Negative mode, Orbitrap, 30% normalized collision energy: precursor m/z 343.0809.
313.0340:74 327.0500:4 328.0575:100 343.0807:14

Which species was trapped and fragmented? [M-H]-. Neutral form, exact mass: 344.0896. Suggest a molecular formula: C18H16O7. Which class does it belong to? Flavonoids / O-methylated flavonoids. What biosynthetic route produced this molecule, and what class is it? Shikimates and Phenylpropanoids; Flavonoids. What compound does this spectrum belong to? Eupatilin. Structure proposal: COc1ccc(-c2cc(=O)c3c(O)c(OC)c(O)cc3o2)cc1OC. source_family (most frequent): Asteraceae.
